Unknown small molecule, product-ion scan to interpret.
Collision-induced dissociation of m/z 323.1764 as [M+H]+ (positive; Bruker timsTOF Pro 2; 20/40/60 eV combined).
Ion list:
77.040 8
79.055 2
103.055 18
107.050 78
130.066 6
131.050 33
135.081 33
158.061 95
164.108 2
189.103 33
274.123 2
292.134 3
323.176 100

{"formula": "C20H22N2O2", "rdbe": "11", "groups": "phenol; tertiary amine; benzene ring; pyridine", "name": "3-({[1-(4-hydroxyphenyl)propan-2-yl](methyl)amino}methyl)-1,2-dihydroisoquinolin-1-one", "smiles": "CC(Cc1ccc(O)cc1)N(C)Cc1cc2ccccc2c(=O)[nH]1"}
